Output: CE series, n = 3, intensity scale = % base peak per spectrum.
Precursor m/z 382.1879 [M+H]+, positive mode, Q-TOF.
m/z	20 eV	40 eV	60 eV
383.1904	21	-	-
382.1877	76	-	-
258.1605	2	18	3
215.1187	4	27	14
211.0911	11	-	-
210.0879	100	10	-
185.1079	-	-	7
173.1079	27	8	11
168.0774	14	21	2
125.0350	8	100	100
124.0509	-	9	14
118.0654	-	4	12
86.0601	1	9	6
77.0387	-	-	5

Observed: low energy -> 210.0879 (C9H12N3O3+) base peak; high energy -> 125.0350 (C5H5N2O2+) base peak.
Q: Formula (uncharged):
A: C20H23N5O3
Q: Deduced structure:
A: Cc1n[nH]c(C(=O)N2CCOCC2c2c(C)nn(-c3ccccc3)c2C)c1O
